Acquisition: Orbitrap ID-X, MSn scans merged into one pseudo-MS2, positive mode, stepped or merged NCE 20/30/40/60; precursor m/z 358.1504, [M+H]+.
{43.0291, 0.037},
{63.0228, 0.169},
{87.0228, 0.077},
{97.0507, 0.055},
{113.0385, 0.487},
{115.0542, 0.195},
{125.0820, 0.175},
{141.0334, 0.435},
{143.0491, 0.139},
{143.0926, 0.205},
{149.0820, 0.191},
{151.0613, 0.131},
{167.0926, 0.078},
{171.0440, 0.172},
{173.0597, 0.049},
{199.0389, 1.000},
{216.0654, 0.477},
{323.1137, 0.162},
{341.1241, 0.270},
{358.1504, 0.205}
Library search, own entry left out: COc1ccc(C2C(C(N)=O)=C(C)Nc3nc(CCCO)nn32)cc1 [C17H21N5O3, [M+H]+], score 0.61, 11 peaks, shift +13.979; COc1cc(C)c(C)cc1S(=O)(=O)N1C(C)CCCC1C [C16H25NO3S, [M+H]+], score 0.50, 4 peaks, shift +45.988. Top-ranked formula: C17H19N5O4. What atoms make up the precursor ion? C17H20N5O4+. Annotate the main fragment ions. 341.1241 C17H17N4O4+; 216.0654 C12H10NO3+; 199.0389 C12H7O3+; 149.0820 C7H9N4+; 143.0926 C5H11N4O+. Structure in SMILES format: C1(C)=C(C(N)=O)C(c2ccc3c(c2)OCO3)n2nc(CCCO)nc2N1.
